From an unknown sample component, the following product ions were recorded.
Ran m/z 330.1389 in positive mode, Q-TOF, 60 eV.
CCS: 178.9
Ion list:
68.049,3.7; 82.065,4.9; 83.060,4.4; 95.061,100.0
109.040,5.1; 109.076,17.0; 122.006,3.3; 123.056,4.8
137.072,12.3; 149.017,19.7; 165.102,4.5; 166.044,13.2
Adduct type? [M+H]+
Elemental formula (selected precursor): C16H20N5OS+
Fragment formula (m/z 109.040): C5H5N2O+
How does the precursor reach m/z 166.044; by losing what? C9H12N2O
Identify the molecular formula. C16H19N5OS
Hydrogen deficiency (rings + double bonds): 10
Which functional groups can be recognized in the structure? aniline nitrogen, thiophene, pyrazole, pyrimidine
Structure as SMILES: Cc1cc2c(NC3CCCOC3c3cnn(C)c3)ncnc2s1
Which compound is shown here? 6-methyl-N-[(2R,3S)-2-(1-methyl-1H-pyrazol-4-yl)oxan-3-yl]thieno[2,3-d]pyrimidin-4-amine
